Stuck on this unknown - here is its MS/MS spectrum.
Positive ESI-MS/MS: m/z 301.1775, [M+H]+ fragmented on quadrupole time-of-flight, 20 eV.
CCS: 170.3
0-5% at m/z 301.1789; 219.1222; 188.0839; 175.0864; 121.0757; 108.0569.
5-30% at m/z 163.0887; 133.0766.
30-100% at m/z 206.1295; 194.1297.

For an [M+H]+ ion, the uncharged species has mass 301.1775 - 1.0073 = 300.1702 Da.
At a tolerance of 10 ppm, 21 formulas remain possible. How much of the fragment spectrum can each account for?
C15H20N6O +1.2 ppm, 99%
C12H21FN6O2 -2.6 ppm, 98%
C13H25N4O2P -4.3 ppm, 98%
C14H24N2O5 +5.7 ppm, 89%
C9H22F2N6O3 -6.4 ppm, 90%
Fragment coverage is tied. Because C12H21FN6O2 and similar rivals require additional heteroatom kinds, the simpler C15H20N6O is chosen (+1.2 ppm; RDBE 9).
Fragment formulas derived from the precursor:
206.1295 C11H16N3O+, loss of C4H5N3
194.1297 C10H16N3O+, loss of C5H5N3
163.0887 C9H11N2O+, loss of C6H10N4
133.0766 C8H9N2+, loss of C7H12N4O
108.0569 C5H6N3+, loss of C10H15N3O
Rough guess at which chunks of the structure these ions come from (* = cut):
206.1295 *CC1CCC(=O)N(C)C1c1cnn(C)c1
194.1297 *C1CCC(=O)N(C)C1c1cnn(C)c1
108.0569 *CNc1cnccn1
Our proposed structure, CN1C(=O)CCC(CNc2cnccn2)C1c1cnn(C)c1, matches the formula C15H20N6O.
